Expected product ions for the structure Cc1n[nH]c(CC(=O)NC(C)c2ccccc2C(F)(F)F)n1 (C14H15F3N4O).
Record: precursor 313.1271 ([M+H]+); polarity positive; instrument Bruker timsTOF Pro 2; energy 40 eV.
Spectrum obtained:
strong (>30%): 153.0513 [C9H7F2+] 133.0452 [C9H6F+] 124.0510 [C5H6N3O+] 96.0562 [C4H6N3+]
medium (5-30%): 173.0577 [C9H8F3+] 131.0497 [C9H7O+]
weak (<5%): 141.0776 [C5H9N4O+] 123.0671 103.0547 [C8H7+]
CCS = 172.7
